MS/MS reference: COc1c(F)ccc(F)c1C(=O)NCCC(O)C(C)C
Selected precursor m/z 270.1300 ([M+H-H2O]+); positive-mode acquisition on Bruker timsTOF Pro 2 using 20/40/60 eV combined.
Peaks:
strong (>30%): 171.0261 [C8H5F2O2+] 156.0027 [C7H2F2O2+]
medium (5-30%): 128.0078 [C6H2F2O+] 270.1312 [C14H18F2NO2+] 188.0522 [C8H8F2NO2+] 100.0130 [C5H2F2+]
weak (<5%): 95.0299 83.0857 [C6H11+] 113.0208 [C6H3F2+]
Collision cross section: 155.1
